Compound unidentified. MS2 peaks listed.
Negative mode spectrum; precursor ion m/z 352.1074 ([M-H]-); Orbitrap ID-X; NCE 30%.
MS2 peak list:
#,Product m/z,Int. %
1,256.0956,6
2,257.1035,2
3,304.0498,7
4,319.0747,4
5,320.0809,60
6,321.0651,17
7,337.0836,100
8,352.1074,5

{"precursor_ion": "C14H18N5O4S-", "neutral_losses": "CH3 (a methyl radical) to 337.0836, CH4O (methanol) to 320.0809", "formula": "C14H19N5O4S", "name": "Gefapixant", "smiles": "COc1cc(C(C)C)c(Oc2cnc(N)nc2N)cc1S(N)(=O)=O"}
